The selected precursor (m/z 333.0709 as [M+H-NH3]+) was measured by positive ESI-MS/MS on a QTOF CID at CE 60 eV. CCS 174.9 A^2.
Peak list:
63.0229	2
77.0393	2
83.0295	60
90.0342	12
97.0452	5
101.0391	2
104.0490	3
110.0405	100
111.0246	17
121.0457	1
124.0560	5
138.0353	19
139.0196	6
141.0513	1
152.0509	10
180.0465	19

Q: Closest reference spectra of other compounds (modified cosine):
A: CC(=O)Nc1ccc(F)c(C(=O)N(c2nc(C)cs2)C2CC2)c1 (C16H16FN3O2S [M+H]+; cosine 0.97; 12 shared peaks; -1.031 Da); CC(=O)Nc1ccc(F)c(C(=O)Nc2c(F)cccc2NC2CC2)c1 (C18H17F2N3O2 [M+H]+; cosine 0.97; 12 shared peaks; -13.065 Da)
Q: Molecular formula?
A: C16H16FN3O3S
Q: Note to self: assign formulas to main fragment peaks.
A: 180.0465 C9H7FNO2+, 138.0353 C7H5FNO+, 110.0405 C6H5FN+
Q: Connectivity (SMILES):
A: CC(=O)Nc1ccc(F)c(C(=O)Nc2sc(C)c(C)c2C(N)=O)c1
